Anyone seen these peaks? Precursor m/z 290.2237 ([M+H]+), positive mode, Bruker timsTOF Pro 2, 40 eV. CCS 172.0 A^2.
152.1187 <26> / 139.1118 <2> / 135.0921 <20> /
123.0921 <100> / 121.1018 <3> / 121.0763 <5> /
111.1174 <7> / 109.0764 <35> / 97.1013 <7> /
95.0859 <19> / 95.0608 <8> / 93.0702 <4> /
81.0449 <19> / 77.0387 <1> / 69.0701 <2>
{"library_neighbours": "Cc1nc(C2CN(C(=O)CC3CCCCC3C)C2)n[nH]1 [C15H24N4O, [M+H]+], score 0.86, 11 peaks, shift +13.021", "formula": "C17H27N3O", "precursor_ion": "C17H28N3O+", "smiles": "CC1Cc2[nH]ncc2CN(C(=O)CC2CCCCC2C)C1"}
